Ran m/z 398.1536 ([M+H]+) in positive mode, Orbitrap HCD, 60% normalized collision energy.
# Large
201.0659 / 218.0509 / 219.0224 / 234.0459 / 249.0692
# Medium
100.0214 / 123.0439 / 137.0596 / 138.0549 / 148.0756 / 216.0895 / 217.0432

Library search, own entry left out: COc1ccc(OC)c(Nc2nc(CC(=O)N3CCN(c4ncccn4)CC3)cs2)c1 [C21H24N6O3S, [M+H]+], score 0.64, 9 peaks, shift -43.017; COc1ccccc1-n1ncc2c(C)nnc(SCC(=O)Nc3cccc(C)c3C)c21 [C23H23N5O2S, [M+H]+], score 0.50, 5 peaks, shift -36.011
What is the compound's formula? C21H23N3O3S
What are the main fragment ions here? 249.0692 C12H13N2O2S+; 234.0459 C11H10N2O2S+; 219.0224 C10H7N2O2S+; 218.0509 C11H10N2OS+; 100.0214 C4H6NS+
SMILES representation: O(C)c1ccc(OC)c(Nc2nc(CC(=O)Nc3cccc(C)c3C)cs2)c1
